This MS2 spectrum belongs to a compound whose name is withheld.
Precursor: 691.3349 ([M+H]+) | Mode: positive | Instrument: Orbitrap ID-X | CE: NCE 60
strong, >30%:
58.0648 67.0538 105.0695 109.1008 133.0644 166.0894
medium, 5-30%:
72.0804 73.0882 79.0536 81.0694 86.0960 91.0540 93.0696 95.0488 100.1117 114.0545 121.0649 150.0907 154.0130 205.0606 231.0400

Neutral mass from [M+H]+: 691.3349 - 1.0073 = 690.3276 Da.
412 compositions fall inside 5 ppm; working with C34H50N4O9S (-3.2 ppm; RDBE 12).
Interpretation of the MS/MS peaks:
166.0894 C6H16NO2S+, loss of C28H35N3O7
100.1117 C6H14N+, loss of C28H37N3O9S
86.0960 C5H12N+, loss of C29H39N3O9S
81.0694 C6H9+, loss of C28H42N4O9S
73.0882 C4H11N+, loss of C30H40N3O9S
72.0804 C4H10N+, loss of C30H41N3O9S
67.0538 C5H7+, loss of C29H44N4O9S
58.0648 C3H8N+, loss of C31H43N3O9S
Class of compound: Phenylpropanoids and polyketides / Macrolide lactams
Which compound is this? Dalfopristin, C34H50N4O9S, SMILES CCN(CC)CCS(=O)(=O)C1CCN2C(=O)c3coc(n3)CC(=O)CC(O)C=C(C)C=CCNC(=O)C=CC(C)C(C(C)C)OC(=O)C12.
